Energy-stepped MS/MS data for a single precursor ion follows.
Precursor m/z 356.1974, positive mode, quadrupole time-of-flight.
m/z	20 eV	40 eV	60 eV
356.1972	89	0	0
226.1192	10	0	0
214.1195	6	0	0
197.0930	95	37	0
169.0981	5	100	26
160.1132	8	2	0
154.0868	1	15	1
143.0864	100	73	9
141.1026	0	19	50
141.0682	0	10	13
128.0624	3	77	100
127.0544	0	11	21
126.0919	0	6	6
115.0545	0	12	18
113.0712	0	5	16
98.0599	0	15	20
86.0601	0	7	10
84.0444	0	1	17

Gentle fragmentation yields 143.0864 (C11H11+) as the main ion, while stronger fragmentation makes 128.0624 (C10H8+) the main ion.
Question: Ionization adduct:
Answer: [M+H]+
Question: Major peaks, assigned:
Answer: 226.1192 C10H16N3O3+, 197.0930 C9H13N2O3+, 169.0981 C8H13N2O2+, 154.0868 C8H12NO2+, 143.0864 C11H11+, 141.1026 C7H13N2O+, 128.0624 C10H8+, 127.0544 C10H7+
Question: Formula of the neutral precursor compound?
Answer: C20H25N3O3
Question: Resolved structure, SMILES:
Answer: CC1(C)NC(=O)N(CCCC(=O)N2CC=C(c3ccccc3)CC2)C1=O
Question: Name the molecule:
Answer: 5,5-dimethyl-3-[4-oxo-4-(4-phenyl-1,2,3,6-tetrahydropyridin-1-yl)butyl]imidazolidine-2,4-dione
